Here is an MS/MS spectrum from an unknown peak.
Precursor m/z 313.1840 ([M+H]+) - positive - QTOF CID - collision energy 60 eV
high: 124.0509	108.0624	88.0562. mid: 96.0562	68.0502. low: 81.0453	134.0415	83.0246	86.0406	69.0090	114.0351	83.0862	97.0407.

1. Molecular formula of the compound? C15H22F2N4O
2. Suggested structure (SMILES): Cc1cc(NC(=O)N2CCC(F)(F)C2)nn1C1CCCCC1
